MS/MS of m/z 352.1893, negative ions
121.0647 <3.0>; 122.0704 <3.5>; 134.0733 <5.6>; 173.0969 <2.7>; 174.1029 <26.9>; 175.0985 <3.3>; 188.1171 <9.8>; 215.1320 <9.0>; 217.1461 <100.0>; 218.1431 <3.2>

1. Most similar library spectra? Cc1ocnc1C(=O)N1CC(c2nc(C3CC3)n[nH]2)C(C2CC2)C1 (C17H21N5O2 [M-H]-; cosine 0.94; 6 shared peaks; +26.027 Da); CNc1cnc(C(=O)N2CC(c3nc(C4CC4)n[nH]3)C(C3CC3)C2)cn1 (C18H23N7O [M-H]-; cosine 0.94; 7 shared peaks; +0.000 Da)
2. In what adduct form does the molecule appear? [M-H]-
3. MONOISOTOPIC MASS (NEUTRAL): 353.1964
4. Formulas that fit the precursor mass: C18H23N7O (+0.5 ppm), C12H25F2N7O3 (-6.0 ppm), C17H30F3NOS (-9.8 ppm); 37 CHNOPSFCl formulas within 10 ppm
5. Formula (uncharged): C18H23N7O
6. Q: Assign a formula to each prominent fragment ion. 217.1461 C12H17N4-, 215.1320 C12H15N4-, 174.1029 C10H12N3-, 134.0733 C7H8N3-, 122.0704 C6H8N3-
7. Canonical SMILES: O=C(c1cn(C2CC2)nn1)N1CC(c2nc(C3CC3)n[nH]2)C(C2CC2)C1
8. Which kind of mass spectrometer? Bruker timsTOF Pro 2
9. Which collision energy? 40 eV
10. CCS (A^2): 213.2
